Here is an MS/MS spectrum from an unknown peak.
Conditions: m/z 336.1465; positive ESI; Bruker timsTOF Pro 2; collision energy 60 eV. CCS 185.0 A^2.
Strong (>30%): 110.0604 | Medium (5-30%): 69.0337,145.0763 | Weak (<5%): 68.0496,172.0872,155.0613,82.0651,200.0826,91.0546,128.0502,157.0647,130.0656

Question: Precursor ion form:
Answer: [M+H]+
Question: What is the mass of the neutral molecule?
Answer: 335.1382
Question: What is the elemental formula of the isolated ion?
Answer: C18H18N5O2+
Question: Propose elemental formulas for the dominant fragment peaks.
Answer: 110.0604 C6H8NO+, 82.0651 C5H8N+, 68.0496 C4H6N+
Question: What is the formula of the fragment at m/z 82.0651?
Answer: C5H8N+
Question: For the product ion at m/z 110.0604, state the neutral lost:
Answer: C12H10N4O
Question: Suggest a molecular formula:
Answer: C18H17N5O2
Question: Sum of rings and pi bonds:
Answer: 13
Question: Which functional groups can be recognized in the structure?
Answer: benzene ring, pyrazole, pyrimidine
Question: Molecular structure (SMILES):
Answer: Cc1ccccc1-n1ncc2c(=O)n(Cc3nc(C)c(C)o3)cnc21
